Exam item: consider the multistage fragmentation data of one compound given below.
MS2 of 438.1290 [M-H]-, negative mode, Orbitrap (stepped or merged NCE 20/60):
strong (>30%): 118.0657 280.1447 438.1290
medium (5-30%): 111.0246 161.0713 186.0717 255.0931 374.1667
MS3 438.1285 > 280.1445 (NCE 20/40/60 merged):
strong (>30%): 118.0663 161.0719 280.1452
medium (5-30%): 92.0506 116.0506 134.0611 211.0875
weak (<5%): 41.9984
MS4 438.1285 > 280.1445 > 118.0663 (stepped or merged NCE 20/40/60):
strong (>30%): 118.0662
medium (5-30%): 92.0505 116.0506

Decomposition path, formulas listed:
C23H21FN3O3S- -(C6H3FO2S)-> C17H18N3O- -(C9H10N2O)-> C8H8N-
Formula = C23H22FN3O3S
Smiles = O=C(c1cccc(NS(=O)(=O)c2cccc(F)c2)c1)N1CCN(c2ccccc2)CC1
